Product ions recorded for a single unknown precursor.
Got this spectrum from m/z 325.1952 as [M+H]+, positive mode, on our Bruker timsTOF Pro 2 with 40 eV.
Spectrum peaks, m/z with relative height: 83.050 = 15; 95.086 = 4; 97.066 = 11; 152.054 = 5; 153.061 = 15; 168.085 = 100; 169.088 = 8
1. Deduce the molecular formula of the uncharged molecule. C17H28N2O2S
2. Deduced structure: C(C)(C(=O)NC(C)c1nc(C(C)(C)C)cs1)C1CCOCC1
